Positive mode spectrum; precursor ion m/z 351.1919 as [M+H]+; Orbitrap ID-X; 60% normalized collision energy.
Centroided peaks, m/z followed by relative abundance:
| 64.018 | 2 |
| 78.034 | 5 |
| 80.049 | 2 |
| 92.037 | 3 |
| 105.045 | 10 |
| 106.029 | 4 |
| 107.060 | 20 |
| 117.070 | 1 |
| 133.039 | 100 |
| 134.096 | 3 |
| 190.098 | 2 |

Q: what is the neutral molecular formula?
C19H22N6O
Annotate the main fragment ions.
134.096 C9H12N+; 107.060 C6H7N2+; 92.037 C5H4N2+
Compute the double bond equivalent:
12
Substructures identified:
amide, tertiary amine, benzene ring, pyridine
Which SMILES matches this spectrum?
CC(CNC(=O)c1cnc2c(c1)nnn2C)N1CCc2ccccc2C1
Which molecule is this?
3-methyl-N-[2-(1,2,3,4-tetrahydroisoquinolin-2-yl)propyl]-3H-[1,2,3]triazolo[4,5-b]pyridine-6-carboxamide
